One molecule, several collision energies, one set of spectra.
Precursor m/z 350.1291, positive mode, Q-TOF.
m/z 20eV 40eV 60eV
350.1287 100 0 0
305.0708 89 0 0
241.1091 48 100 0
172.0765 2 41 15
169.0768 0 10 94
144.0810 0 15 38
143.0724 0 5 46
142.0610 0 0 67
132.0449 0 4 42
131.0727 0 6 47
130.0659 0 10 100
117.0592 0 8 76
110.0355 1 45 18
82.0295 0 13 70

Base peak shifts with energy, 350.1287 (C15H20N5O3S+) first, then 130.0659 (C9H8N+) at the top of the ramp.
- Selected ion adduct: [M+H]+
- Fragmentation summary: 305.0708 C13H13N4O3S+, 241.1091 C13H13N4O+, 144.0810 C10H10N+, 130.0659 C9H8N+, 110.0355 C4H4N3O+, 82.0295 C4H4NO+
- Empirical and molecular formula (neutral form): C15H19N5O3S
- Suggested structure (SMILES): CN(C)S(=O)(=O)c1ccc2c(c1)CCCN2C(=O)c1cnnn1C
